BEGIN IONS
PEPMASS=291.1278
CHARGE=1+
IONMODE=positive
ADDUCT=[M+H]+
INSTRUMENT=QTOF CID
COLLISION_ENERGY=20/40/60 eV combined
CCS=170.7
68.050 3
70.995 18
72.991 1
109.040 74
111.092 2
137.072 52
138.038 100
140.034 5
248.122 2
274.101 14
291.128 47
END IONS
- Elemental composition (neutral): C14H18N4OS
- Assigned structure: CCn1nc(C)cc1C(=O)NCc1csc(C2CC2)n1
